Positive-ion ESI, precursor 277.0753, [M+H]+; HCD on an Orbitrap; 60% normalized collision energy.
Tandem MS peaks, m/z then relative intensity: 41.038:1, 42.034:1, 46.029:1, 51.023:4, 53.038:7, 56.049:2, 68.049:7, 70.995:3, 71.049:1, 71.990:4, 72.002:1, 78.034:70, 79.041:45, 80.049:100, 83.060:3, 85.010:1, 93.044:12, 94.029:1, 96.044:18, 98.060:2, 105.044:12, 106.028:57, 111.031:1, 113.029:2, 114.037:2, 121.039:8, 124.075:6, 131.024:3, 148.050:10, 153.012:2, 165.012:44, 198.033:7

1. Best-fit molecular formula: C12H12N4O2S
2. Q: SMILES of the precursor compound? O=C(Nc1nnc(C2CCOC2)s1)c1cccnc1
